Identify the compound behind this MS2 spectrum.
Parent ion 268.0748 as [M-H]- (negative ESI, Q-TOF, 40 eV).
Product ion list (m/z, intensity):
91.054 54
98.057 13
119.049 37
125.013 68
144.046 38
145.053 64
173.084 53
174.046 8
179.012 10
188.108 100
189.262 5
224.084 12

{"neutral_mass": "269.0819", "precursor_ion": "C13H15ClNO3-", "fragments": "188.108 C12H14NO-, 145.053 C9H7NO-, 91.054 C7H7-", "formula": "C13H16ClNO3", "rdbe": "6", "groups": "carboxylic acid, amide, benzene ring, aryl chloride", "smiles": "Cc1c(Cl)cccc1C(=O)NC(C(=O)O)C(C)C", "name": "(2R)-2-[(3-chloro-2-methylphenyl)formamido]-3-methylbutanoic acid"}
